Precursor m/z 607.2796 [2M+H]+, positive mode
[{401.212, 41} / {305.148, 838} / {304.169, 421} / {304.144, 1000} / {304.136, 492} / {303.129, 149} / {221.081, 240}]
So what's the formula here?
C19H17N3O
MS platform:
Bruker timsTOF Pro 2
Energy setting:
20/40 eV combined
CCS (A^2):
233.2
